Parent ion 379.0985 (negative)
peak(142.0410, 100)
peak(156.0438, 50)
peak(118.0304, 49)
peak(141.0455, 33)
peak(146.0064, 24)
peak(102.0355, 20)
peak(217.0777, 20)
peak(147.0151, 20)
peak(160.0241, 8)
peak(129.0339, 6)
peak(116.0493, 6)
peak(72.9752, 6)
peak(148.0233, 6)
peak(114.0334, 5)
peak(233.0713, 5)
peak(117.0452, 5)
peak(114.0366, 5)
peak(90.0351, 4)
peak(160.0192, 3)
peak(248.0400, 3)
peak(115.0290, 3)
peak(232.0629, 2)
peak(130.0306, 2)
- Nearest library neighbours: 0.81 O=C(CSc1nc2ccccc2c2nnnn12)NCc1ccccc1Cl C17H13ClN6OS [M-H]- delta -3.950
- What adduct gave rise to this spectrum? [M-H]-
- Which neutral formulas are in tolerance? C18H16N6O2S (+0.6 ppm), C25H16O4 (+2.4 ppm), C13H24F3O5PS (+6.2 ppm), C13H22FN4O4PS (-6.7 ppm); 164 CHNOPSFCl formulas within 10 ppm
- Molecular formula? C18H16N6O2S
- Molecular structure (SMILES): COc1ccccc1CNC(=O)CSc1nc2ccccc2c2nnnn12
- What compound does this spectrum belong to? N-[(2-methoxyphenyl)methyl]-2-{[1,2,3,4]tetrazolo[1,5-c]quinazolin-5-ylsulfanyl}acetamide
- Which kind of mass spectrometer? Bruker timsTOF Pro 2
- Energy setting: 60 eV
- Collision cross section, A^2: 185.9
